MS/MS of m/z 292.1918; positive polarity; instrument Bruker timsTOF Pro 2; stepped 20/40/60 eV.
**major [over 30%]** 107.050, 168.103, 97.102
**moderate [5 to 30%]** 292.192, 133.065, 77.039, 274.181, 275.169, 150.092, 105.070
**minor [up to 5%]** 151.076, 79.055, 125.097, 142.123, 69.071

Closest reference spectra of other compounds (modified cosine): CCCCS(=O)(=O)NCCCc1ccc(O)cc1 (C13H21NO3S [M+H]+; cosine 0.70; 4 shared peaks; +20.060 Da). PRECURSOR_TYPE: [M+H]+. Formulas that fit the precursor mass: C17H25NO3 (+3.7 ppm), C15H22FN5 (-4.8 ppm), C12H26ClN5O (+6.6 ppm); 10 CHNOPSFCl formulas within 10 ppm. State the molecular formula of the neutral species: C17H25NO3. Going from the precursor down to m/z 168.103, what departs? C8H12O. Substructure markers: 107.050 = hydroxybenzyl, 77.039 = phenyl. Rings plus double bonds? 6. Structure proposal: O=C(NC(CO)Cc1ccc(O)cc1)C1CCCCCC1.
